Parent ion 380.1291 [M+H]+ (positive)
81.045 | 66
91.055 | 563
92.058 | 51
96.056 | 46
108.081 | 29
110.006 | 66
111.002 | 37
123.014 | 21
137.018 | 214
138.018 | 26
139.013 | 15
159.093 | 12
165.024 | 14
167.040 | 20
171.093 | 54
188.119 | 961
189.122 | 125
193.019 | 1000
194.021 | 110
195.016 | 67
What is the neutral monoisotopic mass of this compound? 379.1215. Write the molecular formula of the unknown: C18H17N7OS. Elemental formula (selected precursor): C18H18N7OS+. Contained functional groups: urea; benzene ring; pyrazole; thiazole. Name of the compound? 1-benzyl-1-[(1H-pyrazol-3-yl)methyl]-3-[3-(1,3-thiazol-2-yl)-1H-pyrazol-4-yl]urea. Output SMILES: O=C(Nc1c[nH]nc1-c1nccs1)N(Cc1ccccc1)Cc1cc[nH]n1. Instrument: Bruker timsTOF Pro 2. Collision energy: stepped 20/40/60 eV. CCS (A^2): 186.7.
